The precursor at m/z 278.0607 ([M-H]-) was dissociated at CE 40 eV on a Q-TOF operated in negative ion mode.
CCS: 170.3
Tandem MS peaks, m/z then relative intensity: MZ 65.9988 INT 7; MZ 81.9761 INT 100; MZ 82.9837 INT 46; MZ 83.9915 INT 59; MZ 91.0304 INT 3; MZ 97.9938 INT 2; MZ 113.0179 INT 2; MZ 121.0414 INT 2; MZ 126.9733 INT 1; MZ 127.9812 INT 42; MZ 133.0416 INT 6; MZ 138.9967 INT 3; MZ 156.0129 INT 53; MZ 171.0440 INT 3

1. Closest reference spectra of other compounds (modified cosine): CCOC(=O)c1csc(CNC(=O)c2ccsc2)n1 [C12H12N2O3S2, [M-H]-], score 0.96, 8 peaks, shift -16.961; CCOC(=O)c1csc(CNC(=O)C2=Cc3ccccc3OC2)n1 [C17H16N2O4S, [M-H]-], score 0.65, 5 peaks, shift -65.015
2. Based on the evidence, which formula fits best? C12H13N3O3S
3. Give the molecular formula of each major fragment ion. 156.0129 C6H6NO2S-, 138.9967 C5H3N2OS-, 127.9812 C4H2NO2S-, 91.0304 C5H3N2-, 83.9915 C3H2NS-, 82.9837 C3HNS-, 81.9761 C3NS-
4. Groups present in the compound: ester, amide, thiazole
5. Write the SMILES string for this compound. CCOC(=O)c1csc(CNC(=O)c2ccc[nH]2)n1
